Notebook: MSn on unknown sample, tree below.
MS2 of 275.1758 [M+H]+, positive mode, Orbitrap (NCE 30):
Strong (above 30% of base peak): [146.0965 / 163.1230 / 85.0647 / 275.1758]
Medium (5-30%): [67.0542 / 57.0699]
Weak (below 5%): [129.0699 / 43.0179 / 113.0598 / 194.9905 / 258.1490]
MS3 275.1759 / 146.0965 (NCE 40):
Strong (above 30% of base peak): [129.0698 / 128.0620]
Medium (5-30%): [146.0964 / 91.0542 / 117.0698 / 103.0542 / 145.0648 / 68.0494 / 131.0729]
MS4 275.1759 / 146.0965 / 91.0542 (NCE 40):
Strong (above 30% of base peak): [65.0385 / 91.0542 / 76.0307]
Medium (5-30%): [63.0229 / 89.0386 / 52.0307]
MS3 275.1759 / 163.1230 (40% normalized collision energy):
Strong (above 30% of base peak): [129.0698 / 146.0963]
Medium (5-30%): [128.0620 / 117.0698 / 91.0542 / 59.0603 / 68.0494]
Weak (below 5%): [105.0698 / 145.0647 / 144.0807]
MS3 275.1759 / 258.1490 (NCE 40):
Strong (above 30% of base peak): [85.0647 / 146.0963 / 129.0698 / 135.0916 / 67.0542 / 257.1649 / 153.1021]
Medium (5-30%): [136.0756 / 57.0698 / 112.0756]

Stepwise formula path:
C16H23N2O2+, minus C6H11NO2 gives C10H12N+, minus C3H5N gives C7H7+
C16H23N2O2+, minus C6H8O2 gives C10H15N2+
C16H23N2O2+, minus H3N gives C16H20NO2+
1. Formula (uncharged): C16H22N2O2
2. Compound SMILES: NC1CN(C(=O)C2CCOCC2)CC1c1ccccc1
